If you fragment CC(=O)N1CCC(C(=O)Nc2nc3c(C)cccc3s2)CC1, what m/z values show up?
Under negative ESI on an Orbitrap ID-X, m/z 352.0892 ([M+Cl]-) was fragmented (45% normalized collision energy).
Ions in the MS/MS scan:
163.0326/100,316.1114/55 [C16H18N3O2S-],274.0999/6
